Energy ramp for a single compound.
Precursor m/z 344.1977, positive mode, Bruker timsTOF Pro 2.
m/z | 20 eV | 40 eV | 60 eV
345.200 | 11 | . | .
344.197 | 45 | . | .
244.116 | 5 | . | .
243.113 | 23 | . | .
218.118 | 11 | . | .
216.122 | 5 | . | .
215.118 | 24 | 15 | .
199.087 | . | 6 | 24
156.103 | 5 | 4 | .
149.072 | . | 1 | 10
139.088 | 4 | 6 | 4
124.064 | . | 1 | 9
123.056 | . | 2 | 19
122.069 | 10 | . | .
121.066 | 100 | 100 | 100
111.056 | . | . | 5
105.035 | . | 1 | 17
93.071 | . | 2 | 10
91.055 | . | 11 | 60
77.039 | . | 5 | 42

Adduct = [M+H]+
Fragments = 218.118 C13H16NO2+; 149.072 C8H9N2O+; 123.056 C6H7N2O+; 121.066 C8H9O+; 105.035 C7H5O+; 91.055 C7H7+; 77.039 C6H5+
Formula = C19H25N3O3
Smiles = COc1c(C2CCCN2C(=O)C(OC)c2ccccc2)c(C)nn1C
Name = 2-methoxy-1-[2-(5-methoxy-1,3-dimethyl-1H-pyrazol-4-yl)pyrrolidin-1-yl]-2-phenylethan-1-one
